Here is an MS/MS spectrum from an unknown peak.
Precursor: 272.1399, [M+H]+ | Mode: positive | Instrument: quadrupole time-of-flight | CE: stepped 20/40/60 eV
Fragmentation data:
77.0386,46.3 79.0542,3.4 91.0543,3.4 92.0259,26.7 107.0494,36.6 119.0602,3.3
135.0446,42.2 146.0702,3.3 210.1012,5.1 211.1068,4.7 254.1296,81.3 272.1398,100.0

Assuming [M+H]+, subtracting the adduct gives 272.1399 - 1.0073 = 271.1326 Da for the neutral.
Mass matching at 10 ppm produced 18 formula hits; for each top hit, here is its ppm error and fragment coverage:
C15H17N3O2 +2.0 ppm, 98%
C12H18FN3O3 -2.2 ppm, 99%
C13H22NO3P -4.1 ppm, 94%
Tied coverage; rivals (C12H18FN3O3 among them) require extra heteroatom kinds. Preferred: C15H17N3O2, +2.0 ppm, RDBE 9.
Candidate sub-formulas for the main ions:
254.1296 C15H16N3O+, loss of water (H2O)
210.1012 C13H12N3+, loss of C2H6O2
135.0446 C8H7O2+, loss of C7H11N3; methylenedioxybenzyl or methoxybenzoyl
107.0494 C7H7O+, loss of C8H11N3O
92.0259 C4H2N3+, loss of C11H16O2
91.0543 C7H7+, loss of C8H11N3O2
77.0386 C6H5+, loss of C9H13N3O2; phenyl
Substructure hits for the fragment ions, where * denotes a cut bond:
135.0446 *C(=O)c1cccc(OC)c1
107.0494 *c1cccc(OC)c1
92.0259 *Nc1[nH]nc(*)c1C
77.0386 *c1cccc(*)c1
So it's COc1cccc(C(=O)Nc2[nH]nc(C3CC3)c2C)c1, which fits C15H17N3O2.
